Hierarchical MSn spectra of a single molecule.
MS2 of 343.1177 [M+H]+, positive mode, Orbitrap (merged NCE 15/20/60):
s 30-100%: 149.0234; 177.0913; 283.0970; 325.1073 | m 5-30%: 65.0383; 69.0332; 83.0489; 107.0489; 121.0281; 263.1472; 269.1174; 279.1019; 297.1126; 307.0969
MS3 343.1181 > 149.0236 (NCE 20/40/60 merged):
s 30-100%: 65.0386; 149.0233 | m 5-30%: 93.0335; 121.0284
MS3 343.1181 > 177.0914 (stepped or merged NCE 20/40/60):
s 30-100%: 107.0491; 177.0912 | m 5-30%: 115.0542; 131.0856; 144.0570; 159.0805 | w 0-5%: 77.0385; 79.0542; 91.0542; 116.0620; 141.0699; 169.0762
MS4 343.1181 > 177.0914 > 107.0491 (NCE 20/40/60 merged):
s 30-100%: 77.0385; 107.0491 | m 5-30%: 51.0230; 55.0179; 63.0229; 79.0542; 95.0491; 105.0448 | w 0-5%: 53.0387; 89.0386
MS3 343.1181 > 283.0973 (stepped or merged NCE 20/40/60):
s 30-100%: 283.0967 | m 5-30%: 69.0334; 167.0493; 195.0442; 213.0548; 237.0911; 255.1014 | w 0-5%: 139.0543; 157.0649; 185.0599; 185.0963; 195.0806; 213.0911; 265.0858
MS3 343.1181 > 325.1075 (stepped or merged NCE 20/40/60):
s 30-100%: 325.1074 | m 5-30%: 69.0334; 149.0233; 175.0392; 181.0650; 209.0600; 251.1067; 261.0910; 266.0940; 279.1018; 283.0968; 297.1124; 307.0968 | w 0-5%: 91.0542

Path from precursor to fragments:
C19H19O6+ -(C11H14O3)-> C8H5O3+
C19H19O6+ -(C8H6O4)-> C11H13O2+ -(C4H6O)-> C7H7O+
C19H19O6+ -(C2H4O2)-> C17H15O4+
C19H19O6+ -(H2O)-> C19H17O5+
formula	C19H18O6
smiles	CC1CC(=O)C2=C(C1)C1OC1C1(O)C2C(=O)c2cccc(O)c2C1O
